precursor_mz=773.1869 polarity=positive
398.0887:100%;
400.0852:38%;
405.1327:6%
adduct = [2M+Na]+
formula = C18H18ClN3O4
rdbe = 11
instrument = Bruker timsTOF Pro 2
collision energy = stepped 20/40/60 eV
ccs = 267.3
